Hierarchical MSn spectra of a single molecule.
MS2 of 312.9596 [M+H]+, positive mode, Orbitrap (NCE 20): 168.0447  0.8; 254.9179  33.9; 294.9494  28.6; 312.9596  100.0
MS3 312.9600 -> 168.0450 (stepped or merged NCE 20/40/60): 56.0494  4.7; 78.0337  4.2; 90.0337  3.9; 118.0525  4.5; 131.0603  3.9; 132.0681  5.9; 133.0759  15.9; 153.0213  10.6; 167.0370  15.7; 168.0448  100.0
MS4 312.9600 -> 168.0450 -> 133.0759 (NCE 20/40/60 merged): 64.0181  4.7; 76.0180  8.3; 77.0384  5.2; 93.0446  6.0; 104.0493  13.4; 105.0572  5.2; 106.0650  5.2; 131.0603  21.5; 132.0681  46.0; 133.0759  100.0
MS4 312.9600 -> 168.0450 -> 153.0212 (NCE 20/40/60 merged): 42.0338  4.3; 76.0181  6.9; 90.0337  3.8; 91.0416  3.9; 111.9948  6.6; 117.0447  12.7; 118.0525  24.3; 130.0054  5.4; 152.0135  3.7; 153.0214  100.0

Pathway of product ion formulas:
C8H11ClIN2O+ -(H2IO)-> C8H9ClN2+ -(Cl)-> C8H9N2+
C8H11ClIN2O+ -(H2IO)-> C8H9ClN2+ -(CH3)-> C7H6ClN2+
- Determine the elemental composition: C8H10ClIN2O
- Structure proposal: CC(CO)Nc1cc(I)c(Cl)cn1
